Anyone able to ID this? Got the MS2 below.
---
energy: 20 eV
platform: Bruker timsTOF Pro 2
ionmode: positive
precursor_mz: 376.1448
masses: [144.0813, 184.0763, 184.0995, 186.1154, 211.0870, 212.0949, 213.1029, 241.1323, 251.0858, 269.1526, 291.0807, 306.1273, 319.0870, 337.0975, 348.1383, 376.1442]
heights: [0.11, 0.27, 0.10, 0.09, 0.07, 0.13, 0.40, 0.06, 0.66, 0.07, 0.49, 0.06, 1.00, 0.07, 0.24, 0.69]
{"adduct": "[M+H]+", "neutral_mass": "375.1365", "precursor_ion": "C17H22N5O3S+", "fragments": "319.0870 C14H15N4O3S+, 211.0870 C13H11N2O+", "formula": "C17H21N5O3S", "rdbe": "10", "groups": "amide; sulfonamide; benzene ring", "smiles": "c1(-n2nnc(C(=O)NC3CC3)c2C)cccc2c1CCN(S(C)(=O)=O)C2"}
